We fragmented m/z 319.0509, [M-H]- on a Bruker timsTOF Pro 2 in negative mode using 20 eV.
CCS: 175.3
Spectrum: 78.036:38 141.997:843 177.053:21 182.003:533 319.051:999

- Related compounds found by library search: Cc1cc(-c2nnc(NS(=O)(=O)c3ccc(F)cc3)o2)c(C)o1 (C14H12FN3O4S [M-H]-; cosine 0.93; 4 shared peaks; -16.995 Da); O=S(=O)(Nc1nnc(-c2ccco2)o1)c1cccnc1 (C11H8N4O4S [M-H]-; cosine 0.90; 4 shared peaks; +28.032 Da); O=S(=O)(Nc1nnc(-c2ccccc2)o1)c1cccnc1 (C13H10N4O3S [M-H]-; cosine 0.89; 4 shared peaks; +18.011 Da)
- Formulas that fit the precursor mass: C13H12N4O4S (+0.8 ppm), C9H11F2N6O3P (-5.2 ppm), C9H18ClFN2O5S (-8.5 ppm); 86 CHNOPSFCl formulas within 10 ppm
- Which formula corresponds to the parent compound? C13H12N4O4S
- Any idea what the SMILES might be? Cc1cc(-c2nnc(NS(=O)(=O)c3cccnc3)o2)c(C)o1
